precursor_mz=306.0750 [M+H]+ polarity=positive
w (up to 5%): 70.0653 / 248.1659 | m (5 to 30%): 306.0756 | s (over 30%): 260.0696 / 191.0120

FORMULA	C13H11F4NO3
FRAGMENTS	260.0696 C12H10F4NO+, 191.0120 C8H3F4O+
NEUTRAL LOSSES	CH2O2 (formic acid (or H2O + CO)) to 260.0696
DIAGNOSTIC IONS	70.0653 = pyrrolinium (proline/pyrrolidine immonium)
SMILES	OC(=O)C1CCCN1C(=O)c1cc(F)cc(C(F)(F)F)c1
NAME	1-[3-fluoro-5-(trifluoromethyl)benzoyl]pyrrolidine-2-carboxylic acid
INSTRUMENT	Bruker timsTOF Pro 2
COLLISION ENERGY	20 eV
CCS	162.5
